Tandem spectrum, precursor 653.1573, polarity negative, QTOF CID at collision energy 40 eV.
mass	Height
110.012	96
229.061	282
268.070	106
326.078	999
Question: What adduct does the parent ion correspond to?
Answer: [2M-H]-
Question: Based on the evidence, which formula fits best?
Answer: C14H12F3N3O3
Question: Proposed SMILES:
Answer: O=C(Cn1[nH]c(=O)ccc1=O)NCc1cccc(C(F)(F)F)c1
